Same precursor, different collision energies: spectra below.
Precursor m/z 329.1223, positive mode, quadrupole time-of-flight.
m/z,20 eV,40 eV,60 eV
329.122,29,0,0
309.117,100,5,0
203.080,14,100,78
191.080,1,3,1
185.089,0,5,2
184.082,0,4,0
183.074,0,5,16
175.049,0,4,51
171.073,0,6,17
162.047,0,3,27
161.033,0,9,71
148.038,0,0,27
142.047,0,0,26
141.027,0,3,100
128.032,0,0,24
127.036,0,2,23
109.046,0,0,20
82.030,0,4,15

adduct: [M+H]+
fragments: 309.117 C14H15F2N4O2+; 203.080 C9H10F3N2+; 171.073 C8H9F2N2+; 161.033 C6H4F3N2+
formula: C14H15F3N4O2
smiles: O=C(Cn1nc(C(F)(F)F)c2c1CCCC2)NCc1ccno1
